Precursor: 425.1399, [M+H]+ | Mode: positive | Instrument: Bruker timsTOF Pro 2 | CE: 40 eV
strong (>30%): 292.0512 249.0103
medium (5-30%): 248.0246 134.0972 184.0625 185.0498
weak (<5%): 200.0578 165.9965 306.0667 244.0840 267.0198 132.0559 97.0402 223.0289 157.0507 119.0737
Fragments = 248.0246 C9H6N5O2S+; 200.0578 C9H6N5O+; 184.0625 C9H6N5+; 134.0972 C9H12N+
Formula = C20H20N6O3S
Smiles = CN1CCN(C(=O)c2nc3n(n2)-c2ccccc2S(=O)(=O)N3)C(c2ccccc2)C1
